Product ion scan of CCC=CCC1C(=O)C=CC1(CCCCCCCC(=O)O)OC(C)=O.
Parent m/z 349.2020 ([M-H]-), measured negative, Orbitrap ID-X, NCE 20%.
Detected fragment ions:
[59.014, 14] C2H3O2-
[163.113, 3] C11H15O-
[179.144, 12] C12H19O-
[187.097, 5]
[191.144, 15] C13H19O-
[245.190, 12] C17H25O-
[261.221, 8] C18H29O-
[263.201, 4] C17H27O2-
[281.138, 3] C15H21O5-
[287.200, 6] C19H27O2-
[289.180, 64] C18H25O3-
[305.211, 100] C19H29O3-
[307.190, 20] C18H27O4-
[331.190, 20] C20H27O4-
[349.200, 19] C20H29O5-
